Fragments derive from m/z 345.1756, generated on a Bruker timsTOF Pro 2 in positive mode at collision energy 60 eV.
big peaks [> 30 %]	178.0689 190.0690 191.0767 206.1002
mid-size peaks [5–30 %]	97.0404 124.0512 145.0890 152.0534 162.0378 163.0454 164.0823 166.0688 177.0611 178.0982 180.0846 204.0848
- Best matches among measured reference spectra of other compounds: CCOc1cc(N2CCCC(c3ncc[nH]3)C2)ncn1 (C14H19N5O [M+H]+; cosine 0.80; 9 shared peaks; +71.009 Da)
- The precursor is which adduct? [M+H]+
- Exact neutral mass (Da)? 344.1671
- What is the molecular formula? C18H24N4OS
- Which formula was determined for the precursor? C18H25N4OS+
- Note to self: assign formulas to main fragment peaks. 206.1002 C12H16NS+; 191.0767 C11H13NS+; 190.0690 C11H12NS+; 178.0689 C10H12NS+; 163.0454 C9H9NS+
- The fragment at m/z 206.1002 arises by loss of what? C6H9N3O
- Functional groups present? piperidine, thiazole
- Which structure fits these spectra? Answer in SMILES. CCOc1nccnc1N1CCCC(c2nc3c(s2)CCCC3)C1
